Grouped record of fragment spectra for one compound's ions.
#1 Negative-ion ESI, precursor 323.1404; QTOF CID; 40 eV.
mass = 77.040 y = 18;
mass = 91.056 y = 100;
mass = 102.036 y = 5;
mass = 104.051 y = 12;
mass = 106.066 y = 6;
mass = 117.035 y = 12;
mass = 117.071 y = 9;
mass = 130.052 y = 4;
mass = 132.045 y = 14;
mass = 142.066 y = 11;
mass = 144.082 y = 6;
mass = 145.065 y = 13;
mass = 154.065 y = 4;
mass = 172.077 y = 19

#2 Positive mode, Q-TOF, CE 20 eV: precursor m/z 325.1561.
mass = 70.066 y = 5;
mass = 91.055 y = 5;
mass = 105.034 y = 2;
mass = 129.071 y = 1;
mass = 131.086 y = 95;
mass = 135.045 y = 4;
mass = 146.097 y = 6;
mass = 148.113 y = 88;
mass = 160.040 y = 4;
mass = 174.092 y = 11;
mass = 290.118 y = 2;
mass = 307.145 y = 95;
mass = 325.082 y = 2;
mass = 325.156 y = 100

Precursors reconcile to 324.1477 from 323.1404 as [M-H]-, 324.1488 from 325.1561 as [M+H]+.
1. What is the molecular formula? C19H20N2O3
2. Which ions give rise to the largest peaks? from the [M-H]- precursor, 172.077 C11H10NO-; 145.065 C10H9O-; 132.045 C8H6NO-; 91.056 C7H7-; 77.040 C6H5-
3. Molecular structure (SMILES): O=C(NCc1cccc(C(=O)O)c1)NCC1CC1c1ccccc1
